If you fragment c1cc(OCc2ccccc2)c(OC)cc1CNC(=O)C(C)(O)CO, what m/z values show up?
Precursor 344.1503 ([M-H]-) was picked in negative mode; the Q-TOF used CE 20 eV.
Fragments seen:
strong (>30%): 136.053 [C8H8O2-] 253.096 [C12H15NO5-] 270.114 [C16H16NO3-] 344.151 [C19H22NO5-]
medium (5-30%): 86.025 [C3H4NO2-] 123.045 [C7H7O2-] 179.059 [C9H9NO3-] 212.085 [C14H12O2-] 227.108 [C15H15O2-] 314.142 [C18H20NO4-]
weak (<5%): 121.028 [C7H5O2-] 213.091 [C14H13O2-] 223.085 [C11H13NO4-] 282.114 [C17H16NO3-]
